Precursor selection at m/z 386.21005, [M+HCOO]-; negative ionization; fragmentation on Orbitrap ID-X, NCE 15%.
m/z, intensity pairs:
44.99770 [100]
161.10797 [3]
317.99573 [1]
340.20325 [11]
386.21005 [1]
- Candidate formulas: C15H30F3N3S (+1.7 ppm), C12H32ClN7S (-2.9 ppm), C11H29FN7O2P (+4.1 ppm), C20H27N3O2 (+4.5 ppm); 14 CHNOPSFCl formulas within 5 ppm
- Give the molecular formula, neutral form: C20H27N3O2
- Formula, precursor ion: C21H28N3O4-
- Which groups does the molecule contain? aniline nitrogen; urea; benzene ring; pyrrolidine
- Structure, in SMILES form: O=C(Nc1ccccc1N1CCCC1)NC1C2CCOC2C12CCC2
